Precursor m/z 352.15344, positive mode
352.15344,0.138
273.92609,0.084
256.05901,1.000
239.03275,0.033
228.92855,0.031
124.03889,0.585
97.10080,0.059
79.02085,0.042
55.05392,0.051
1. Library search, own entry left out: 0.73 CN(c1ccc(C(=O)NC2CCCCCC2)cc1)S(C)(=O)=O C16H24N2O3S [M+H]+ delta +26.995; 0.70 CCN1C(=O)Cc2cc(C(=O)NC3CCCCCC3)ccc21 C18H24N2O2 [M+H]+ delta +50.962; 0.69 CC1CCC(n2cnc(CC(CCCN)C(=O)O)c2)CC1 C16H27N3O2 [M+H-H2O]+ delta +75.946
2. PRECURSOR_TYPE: [M+H]+
3. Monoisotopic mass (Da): 351.1458
4. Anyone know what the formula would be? C16H21F4NO3
5. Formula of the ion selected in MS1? C16H22F4NO3+
6. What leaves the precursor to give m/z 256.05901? C7H12
7. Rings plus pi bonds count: 5
8. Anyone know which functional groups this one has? amide; furan
9. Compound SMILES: O=C(NC1CCCCCC1)c1ccc(COCC(F)(F)C(F)F)o1
10. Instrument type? Orbitrap ID-X
11. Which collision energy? NCE 30
